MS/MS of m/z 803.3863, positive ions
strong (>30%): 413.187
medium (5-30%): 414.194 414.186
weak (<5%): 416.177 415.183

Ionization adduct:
[2M+Na]+
Which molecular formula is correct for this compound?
C21H30N2O3S
MS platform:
Bruker timsTOF Pro 2
Which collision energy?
60 eV
